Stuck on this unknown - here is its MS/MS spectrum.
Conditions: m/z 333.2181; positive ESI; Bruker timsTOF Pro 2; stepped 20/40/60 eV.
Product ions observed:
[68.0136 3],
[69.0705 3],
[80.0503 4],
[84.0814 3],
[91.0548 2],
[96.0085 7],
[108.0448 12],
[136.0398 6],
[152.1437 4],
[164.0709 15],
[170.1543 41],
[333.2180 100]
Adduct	[M+H]+
Formula	C19H28N2O3
Smiles	O=C(c1conc1C1CCCC1)N1CCCC(C2CCOCC2)C1
